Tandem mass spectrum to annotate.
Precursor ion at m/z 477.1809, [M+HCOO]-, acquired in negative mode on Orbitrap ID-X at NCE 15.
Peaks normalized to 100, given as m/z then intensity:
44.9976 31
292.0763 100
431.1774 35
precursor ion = C22H29N4O6S-
formula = C21H28N4O4S
groups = amide; sulfonamide; benzene ring; piperidine
smiles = c1cc(-c2nnc(C(=O)NC3CCCCCC3)o2)ccc1S(=O)(=O)N1CCCCC1
name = N-CYCLOHEPTYL-5-[4-(PIPERIDINE-1-SULFONYL)PHENYL]-1,3,4-OXADIAZOLE-2-CARBOXAMIDE
